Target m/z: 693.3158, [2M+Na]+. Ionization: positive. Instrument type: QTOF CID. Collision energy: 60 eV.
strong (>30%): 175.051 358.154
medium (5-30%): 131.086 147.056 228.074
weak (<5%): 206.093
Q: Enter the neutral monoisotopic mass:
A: 335.1634
Q: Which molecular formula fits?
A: C20H21N3O2
Q: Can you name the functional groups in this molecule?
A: amide, nitrile, benzene ring, pyridine
Q: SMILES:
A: Cc1ccn(CC(=O)N(C)C2CCCc3ccccc32)c(=O)c1C#N
